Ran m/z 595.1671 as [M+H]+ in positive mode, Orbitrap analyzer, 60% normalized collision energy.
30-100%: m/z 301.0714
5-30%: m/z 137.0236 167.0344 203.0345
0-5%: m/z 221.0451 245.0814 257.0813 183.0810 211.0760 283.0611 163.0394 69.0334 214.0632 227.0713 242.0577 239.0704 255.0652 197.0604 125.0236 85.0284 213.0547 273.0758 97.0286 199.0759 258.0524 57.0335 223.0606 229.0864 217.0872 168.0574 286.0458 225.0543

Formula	C27H30O15
Np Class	Shikimates and Phenylpropanoids > Coumarins > Simple coumarins
Smiles	COc1cc(OC2OC(COC3OCC(O)(CO)C3O)C(O)C(O)C2O)c2c(-c3ccc(O)c(O)c3)cc(=O)oc2c1
Reported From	Hintonia standleyana, Hintonia latiflora
